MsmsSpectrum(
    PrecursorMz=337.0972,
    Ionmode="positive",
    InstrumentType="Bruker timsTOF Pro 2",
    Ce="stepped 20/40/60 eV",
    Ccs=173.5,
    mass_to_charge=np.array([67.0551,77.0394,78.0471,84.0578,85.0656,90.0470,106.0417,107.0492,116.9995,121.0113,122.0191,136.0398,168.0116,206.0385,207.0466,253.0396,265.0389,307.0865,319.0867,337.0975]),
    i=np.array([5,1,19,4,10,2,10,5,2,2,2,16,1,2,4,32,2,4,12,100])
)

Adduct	[M+H]+
Neutral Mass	336.0892
Precursor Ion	C14H17N4O4S+
Fragments	319.0867 C14H15N4O3S+; 253.0396 C9H9N4O3S+; 136.0398 C7H6NO2+; 85.0656 C5H9O+; 78.0471 C6H6+
Neutral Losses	H2O (water) to 319.0867
Formula	C14H16N4O4S
Rdbe	9
Groups	nitro, thioether, benzene ring
Smiles	O=c1[nH]nc(SCc2ccc([N+](=O)[O-])cc2)n1CC1CCCO1
Name	3-{[(4-nitrophenyl)methyl]sulfanyl}-4-[(oxolan-2-yl)methyl]-4,5-dihydro-1H-1,2,4-triazol-5-one
